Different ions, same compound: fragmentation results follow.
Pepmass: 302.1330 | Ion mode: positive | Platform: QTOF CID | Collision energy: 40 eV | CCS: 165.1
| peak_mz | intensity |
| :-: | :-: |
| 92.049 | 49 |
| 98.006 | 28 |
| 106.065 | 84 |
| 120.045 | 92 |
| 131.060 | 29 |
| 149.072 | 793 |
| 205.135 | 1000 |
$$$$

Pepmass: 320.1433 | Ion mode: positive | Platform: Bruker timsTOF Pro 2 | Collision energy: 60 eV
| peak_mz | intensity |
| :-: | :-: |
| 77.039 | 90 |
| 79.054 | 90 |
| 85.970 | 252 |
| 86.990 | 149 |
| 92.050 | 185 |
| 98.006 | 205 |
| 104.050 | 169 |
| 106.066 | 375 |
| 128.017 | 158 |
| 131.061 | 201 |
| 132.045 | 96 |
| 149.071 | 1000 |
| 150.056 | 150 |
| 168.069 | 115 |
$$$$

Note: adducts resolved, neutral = 319.1363 from 302.1330 as [M+H-H2O]+; 319.1360 from 320.1433 as [M+H]+.
Q: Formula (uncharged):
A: C16H21N3O2S
Q: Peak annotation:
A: from the [M+H-H2O]+ precursor, 205.135 C12H17N2O+, 149.072 C8H9N2O+, 120.045 C7H6NO+, 106.065 C7H8N+, 92.049 C6H6N+
Q: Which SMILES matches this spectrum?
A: CC(C)(C)NC(=O)c1cccc(NCc2nc(CO)cs2)c1
